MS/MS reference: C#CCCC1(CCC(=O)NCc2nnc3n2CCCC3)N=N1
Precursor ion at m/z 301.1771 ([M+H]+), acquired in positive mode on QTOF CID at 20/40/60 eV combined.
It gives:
77.0392/7 C6H5+
79.0550/2 C6H7+
82.0406/5 C3H4N3+
82.0659/6 C5H8N+
83.0486/3
91.0549/5 C7H7+
93.0581/3
96.0563/3 C4H6N3+
106.0655/2 C7H8N+
124.0875/46 C6H10N3+
136.0873/100 C7H10N3+
151.0982/10 C7H11N4+
153.1138/78 C7H13N4+
179.0932/6 C8H11N4O+
273.1715/30 C15H21N4O+
CCS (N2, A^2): 167.9
